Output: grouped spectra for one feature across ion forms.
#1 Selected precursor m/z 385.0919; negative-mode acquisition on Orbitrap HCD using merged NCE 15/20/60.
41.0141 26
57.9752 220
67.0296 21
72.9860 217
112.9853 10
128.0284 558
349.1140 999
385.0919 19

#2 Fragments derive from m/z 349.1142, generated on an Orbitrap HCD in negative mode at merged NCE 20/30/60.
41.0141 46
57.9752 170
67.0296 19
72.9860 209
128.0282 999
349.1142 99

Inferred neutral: 350.1225 from 385.0919 as [M+Cl]-; 350.1215 from 349.1142 as [M-H]-
Elemental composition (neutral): C16H19FN4O2S. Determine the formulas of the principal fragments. from the [M+Cl]- precursor, 349.1140 C16H18FN4O2S-. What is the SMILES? c1(CC)nnc(NC(=O)NC2(c3ccc(F)cc3)CCOCC2)s1.
